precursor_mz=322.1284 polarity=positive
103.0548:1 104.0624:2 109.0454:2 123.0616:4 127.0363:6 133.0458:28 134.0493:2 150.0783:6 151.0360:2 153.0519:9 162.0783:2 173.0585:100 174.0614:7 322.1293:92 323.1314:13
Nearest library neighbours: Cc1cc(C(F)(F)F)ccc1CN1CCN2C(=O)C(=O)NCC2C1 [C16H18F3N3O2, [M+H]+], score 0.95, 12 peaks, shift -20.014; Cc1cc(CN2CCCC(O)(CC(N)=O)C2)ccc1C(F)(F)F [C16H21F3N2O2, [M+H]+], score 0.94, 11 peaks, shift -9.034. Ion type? [M+H]+. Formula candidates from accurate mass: C8H21ClFN5O5 (-1.2 ppm), C9H19N7O4S (-2.5 ppm), C14H19ClF3N3 (-2.6 ppm), C15H14F3N5 (+3.1 ppm), C11H20ClF4N3O (-6.2 ppm); 44 CHNOPSFCl formulas within 10 ppm. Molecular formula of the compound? C15H14F3N5. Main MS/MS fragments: 173.0585 C9H8F3+, 153.0519 C9H7F2+, 150.0783 C6H8N5+, 133.0458 C9H6F+, 127.0363 C7H5F2+, 123.0616 C8H8F+. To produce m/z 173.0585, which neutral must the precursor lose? C6H7N5. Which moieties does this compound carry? benzene ring; imidazole; pyrimidine; trifluoromethyl. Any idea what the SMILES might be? c1nc(NCc2ccc(C(F)(F)F)cc2C)c2ncn(C)c2n1. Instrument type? Bruker timsTOF Pro 2. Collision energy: stepped 20/40/60 eV. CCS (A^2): 169.6.
